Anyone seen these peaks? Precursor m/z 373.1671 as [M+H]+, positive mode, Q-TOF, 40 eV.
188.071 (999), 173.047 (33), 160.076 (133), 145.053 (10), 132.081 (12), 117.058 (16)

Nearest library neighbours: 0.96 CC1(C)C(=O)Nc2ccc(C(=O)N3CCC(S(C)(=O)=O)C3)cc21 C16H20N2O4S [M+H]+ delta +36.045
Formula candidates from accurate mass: C22H20N4O2 (+3.2 ppm), C12H18F2N10O2 (+4.3 ppm), C16H27F3O4S (+4.3 ppm), C17H21ClN8 (+5.5 ppm), C11H22F2N6O6 (+7.9 ppm); 81 CHNOPSFCl formulas within 10 ppm
Formula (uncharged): C22H20N4O2
Write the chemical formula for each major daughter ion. 188.071 C11H10NO2+; 160.076 C10H10NO+
Which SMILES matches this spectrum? CC1(C)C(=O)Nc2ccc(C(=O)NCc3ncc(-c4ccccc4)cn3)cc21
Can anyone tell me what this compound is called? 3,3-dimethyl-2-oxo-N-[(5-phenylpyrimidin-2-yl)methyl]-2,3-dihydro-1H-indole-5-carboxamide
